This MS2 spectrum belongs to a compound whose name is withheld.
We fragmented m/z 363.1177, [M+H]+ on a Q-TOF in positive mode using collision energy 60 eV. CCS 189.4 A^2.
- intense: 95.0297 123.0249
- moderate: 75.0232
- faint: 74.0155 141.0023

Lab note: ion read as [M+H]+, so M = 363.1177 - 1.0073 = 362.1104 Da.
Formula: C18H19FN2O3S, +1.1 ppm, RDBE 10 (one of 117 candidates at 10 ppm).
Assign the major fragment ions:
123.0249 C7H4FO+, loss of C11H16N2O2S
95.0297 C6H4F+, loss of C12H16N2O3S
75.0232 C6H3+, loss of C12H17FN2O3S
74.0155 C6H2+, loss of C12H18FN2O3S
Fragments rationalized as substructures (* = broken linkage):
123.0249 *C(=O)c1cccc(F)c1
95.0297 *c1cccc(F)c1
75.0232 *c1cccc(*)c1
74.0155 *c1cccc(*)c1
Verdict: 5-(3-fluorobenzamido)-3-methyl-N-[(oxolan-3-yl)methyl]thiophene-2-carboxamide, formula C18H19FN2O3S, SMILES Cc1cc(NC(=O)c2cccc(F)c2)sc1C(=O)NCC1CCOC1.
